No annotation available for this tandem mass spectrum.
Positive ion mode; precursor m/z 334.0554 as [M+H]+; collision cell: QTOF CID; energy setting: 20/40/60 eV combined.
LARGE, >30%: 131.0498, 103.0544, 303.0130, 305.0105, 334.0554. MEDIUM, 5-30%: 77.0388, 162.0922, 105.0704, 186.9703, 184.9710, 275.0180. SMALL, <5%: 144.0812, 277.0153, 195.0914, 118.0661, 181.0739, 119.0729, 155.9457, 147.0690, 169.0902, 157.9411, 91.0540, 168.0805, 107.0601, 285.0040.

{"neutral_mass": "333.0477", "precursor_ion": "C15H17BrN3O+", "fragments": "303.0130 C14H12BrN2O+, 162.0922 C10H12NO+, 131.0498 C9H7O+, 103.0544 C8H7+, 77.0388 C6H5+", "neutral_losses": "CH5N (methylamine) to 303.0130", "diagnostic_ions": "77.0388 = phenyl", "formula": "C15H16BrN3O", "rdbe": "9", "groups": "amide; aniline nitrogen; benzene ring; pyridine; aryl bromide", "smiles": "CNC(=O)c1cccc(CCNc2ccc(Br)cn2)c1"}
